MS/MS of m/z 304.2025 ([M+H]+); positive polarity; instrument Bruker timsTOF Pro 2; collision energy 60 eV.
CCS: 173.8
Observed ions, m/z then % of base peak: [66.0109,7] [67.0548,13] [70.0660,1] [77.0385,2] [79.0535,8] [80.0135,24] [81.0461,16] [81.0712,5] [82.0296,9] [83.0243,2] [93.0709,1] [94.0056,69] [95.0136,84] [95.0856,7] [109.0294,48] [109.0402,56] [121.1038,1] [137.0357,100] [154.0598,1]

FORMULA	C17H25N3O2
SMILES	Cn1nc(C(=O)N2CCCC3(CCCCCC3)C2)ccc1=O
NAME	6-{2-azaspiro[5.6]dodecane-2-carbonyl}-2-methyl-2,3-dihydropyridazin-3-one
